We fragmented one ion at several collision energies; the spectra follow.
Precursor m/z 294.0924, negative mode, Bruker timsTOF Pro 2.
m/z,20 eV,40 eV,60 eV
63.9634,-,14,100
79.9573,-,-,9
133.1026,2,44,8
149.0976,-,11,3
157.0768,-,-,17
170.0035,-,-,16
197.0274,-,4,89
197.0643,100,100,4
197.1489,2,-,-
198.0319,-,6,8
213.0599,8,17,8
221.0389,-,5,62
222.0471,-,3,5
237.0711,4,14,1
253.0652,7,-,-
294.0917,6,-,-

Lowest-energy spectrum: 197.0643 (C10H13O2S-) on top. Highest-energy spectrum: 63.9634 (O2S-) on top.
ADDUCT	[M-H]-
FRAGMENTS	197.0643 C10H13O2S-; 133.1026 C10H13-; 63.9634 O2S-
FORMULA	C13H17N3O3S
SMILES	CCc1ccc(S(=O)(=O)Nc2nonc2C)cc1CC
